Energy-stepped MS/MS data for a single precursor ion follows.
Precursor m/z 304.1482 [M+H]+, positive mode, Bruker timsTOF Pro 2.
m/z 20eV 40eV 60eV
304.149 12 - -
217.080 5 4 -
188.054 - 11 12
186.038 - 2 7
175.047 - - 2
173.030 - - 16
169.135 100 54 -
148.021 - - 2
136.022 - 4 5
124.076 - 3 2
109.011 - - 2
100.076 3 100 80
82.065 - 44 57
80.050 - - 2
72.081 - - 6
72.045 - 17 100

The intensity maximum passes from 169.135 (C9H17N2O+) at low energy to 72.045 (C3H6NO+) at high energy.
FRAGMENTS: 188.054 C11H10NS+, 173.030 C10H7NS+, 169.135 C9H17N2O+, 100.076 C5H10NO+, 82.065 C5H8N+, 72.045 C3H6NO+
FORMULA: C16H21N3OS
SMILES: CN(C)C(=O)CCN1CCCC1c1nc2ccccc2s1
